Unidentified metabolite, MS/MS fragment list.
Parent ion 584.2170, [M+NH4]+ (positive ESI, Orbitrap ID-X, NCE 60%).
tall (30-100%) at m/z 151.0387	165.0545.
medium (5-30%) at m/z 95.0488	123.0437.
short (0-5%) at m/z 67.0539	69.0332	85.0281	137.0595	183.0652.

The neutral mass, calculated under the [M+NH4]+ assumption, is 584.2170 - 18.0338 = 566.1832 Da.
Formula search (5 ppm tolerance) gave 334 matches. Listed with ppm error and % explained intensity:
C30H27N6O4P +0.1 ppm, 100%
C20H26N10O10 -0.3 ppm, 100%
C23H34O16 -2.7 ppm, 100%
Rather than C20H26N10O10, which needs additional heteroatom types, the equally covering C23H34O16 is selected (-2.7 ppm, RDBE 7).
Candidate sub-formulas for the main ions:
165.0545 C9H9O3+, loss of C14H29NO13
151.0387 C8H7O3+, loss of C15H31NO13
123.0437 C7H7O2+, loss of C16H31NO14
95.0488 C6H7O+, loss of C17H31NO15
NPClassifier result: Terpenoids > Monoterpenoids > Secoiridoid monoterpenoids
Which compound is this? Methyl glucooleoside, C23H34O16, SMILES CC=C1C(OC2OC(CO)C(O)C(O)C2O)OC=C(C(=O)OC)C1CC(=O)OC1OC(CO)C(O)C(O)C1O.
